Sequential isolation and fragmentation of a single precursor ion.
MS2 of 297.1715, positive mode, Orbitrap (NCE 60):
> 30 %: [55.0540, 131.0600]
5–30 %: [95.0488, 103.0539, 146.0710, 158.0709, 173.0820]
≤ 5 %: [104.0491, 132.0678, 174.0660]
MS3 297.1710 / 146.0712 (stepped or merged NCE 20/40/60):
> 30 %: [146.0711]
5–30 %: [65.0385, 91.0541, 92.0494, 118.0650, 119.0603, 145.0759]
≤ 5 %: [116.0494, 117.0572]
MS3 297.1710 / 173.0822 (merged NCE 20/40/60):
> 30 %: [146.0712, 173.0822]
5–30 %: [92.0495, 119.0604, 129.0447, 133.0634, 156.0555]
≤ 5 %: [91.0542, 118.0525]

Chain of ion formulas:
C17H21N4O+, minus C8H12O gives C9H9N4+
ADDUCT: [M+H]+
FORMULA: C17H20N4O
SMILES: CC1(C)CCCC1c1nc(Cc2ccc3cn[nH]c3c2)no1
